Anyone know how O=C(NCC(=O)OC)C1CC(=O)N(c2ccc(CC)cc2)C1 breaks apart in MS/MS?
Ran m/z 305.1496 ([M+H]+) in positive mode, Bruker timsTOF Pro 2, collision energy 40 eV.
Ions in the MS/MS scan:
strong [over 30%]	134.097
medium [5 to 30%]	119.073; 188.108
weak [up to 5%]	105.070; 106.065; 132.082; 160.076
